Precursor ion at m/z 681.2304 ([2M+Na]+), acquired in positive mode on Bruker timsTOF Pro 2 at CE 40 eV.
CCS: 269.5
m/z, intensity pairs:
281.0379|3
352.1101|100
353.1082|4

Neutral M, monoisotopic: 329.1198
So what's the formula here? C17H19N3O2S
Substance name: N-(cyclopropylmethyl)-2-[(5-methyl-4-oxo-6-phenyl-1,4-dihydropyrimidin-2-yl)sulfanyl]acetamide
Give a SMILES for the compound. Cc1c(-c2ccccc2)[nH]c(SCC(=O)NCC2CC2)nc1=O
